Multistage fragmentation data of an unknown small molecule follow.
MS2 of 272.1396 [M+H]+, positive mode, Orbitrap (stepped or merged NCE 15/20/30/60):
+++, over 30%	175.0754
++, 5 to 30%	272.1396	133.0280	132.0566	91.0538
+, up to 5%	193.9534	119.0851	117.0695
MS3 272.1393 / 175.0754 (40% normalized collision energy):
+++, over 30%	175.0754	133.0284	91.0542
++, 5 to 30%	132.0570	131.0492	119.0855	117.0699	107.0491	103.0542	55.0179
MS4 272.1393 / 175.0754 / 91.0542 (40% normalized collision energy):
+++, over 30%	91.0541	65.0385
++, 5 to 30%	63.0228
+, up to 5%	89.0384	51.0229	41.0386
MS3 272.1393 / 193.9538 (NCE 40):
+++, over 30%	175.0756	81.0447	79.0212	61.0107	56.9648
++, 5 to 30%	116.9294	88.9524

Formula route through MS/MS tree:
C15H18N3O2+, minus C4H7N3 gives C11H11O2+, minus C4H4O2 gives C7H7+
FORMULA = C15H17N3O2
SMILES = CC1(C)COc2ccc(C(=O)NCc3ccn[nH]3)cc21
